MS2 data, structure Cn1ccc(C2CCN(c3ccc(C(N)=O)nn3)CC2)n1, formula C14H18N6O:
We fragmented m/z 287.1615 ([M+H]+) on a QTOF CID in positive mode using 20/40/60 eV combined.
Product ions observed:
# dominant (> 30 %)
270.1359 [C14H16N5O+], 287.1622 [C14H19N6O+]
# intermediate (5–30 %)
242.1294, 135.0921 [C8H11N2+], 95.0612 [C5H7N2+], 151.0618 [C6H7N4O+], 109.0768 [C6H9N2+], 121.0764 [C7H9N2+], 94.0658 [C6H8N+]
# minor (≤ 5 %)
149.1078 [C9H13N2+], 79.0297 [C4H3N2+], 171.0827, 80.0502 [C5H6N+], 133.0765 [C8H9N2+], 186.1032, 107.0632, 106.0437, 170.0745, 132.0734, 106.0656 [C7H8N+]
CCS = 170.2
